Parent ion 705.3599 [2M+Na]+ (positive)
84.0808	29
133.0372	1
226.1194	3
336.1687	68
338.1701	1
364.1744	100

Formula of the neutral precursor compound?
C18H23N5O2
Canonical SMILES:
C#CCCC1(CCC(=O)N2CCCCC2c2noc(C3CC3)n2)N=N1
MS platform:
Bruker timsTOF Pro 2
Collision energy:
20/40/60 eV combined
Collision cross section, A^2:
257.5
